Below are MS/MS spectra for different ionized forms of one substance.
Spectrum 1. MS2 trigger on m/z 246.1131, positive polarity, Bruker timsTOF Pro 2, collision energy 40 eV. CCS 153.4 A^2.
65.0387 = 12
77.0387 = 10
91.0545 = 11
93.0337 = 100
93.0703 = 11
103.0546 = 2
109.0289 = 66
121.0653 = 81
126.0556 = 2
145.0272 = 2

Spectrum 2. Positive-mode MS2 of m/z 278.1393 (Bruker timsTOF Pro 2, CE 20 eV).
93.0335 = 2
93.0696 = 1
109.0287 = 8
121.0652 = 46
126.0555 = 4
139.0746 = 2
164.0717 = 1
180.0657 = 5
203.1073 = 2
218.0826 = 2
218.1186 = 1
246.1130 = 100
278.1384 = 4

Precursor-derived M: 277.1320 from 246.1131 as [M+H-CH3OH]+, 277.1320 from 278.1393 as [M+H]+.
Formula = C15H19NO4
Fragments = from the [M+H]+ precursor, 246.1130 C14H16NO3+; 180.0657 C9H10NO3+; 126.0555 C6H8NO2+; 121.0652 C8H9O+; 109.0287 C6H5O2+
Smiles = O=C(NC1C2CCC(C2)C1C(=O)OC)c1ccc(C)o1
